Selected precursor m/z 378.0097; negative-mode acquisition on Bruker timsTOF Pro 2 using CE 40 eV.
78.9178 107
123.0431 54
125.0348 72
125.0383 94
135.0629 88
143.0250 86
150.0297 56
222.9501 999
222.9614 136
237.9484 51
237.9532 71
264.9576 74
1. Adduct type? [M-H]-
2. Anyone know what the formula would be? C15H14BrN3O4
3. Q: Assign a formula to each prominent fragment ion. 264.9576 C10H6BrN2O2-, 222.9501 C8H4BrN2O-, 150.0297 C6H4N3O2-, 143.0250 C8H3N2O-, 78.9178 Br-
4. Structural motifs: carboxylic acid, amide, benzene ring, aryl bromide
5. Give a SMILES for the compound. O=C(O)C1(C(=O)NCc2noc(-c3cccc(Br)c3)n2)CCC1
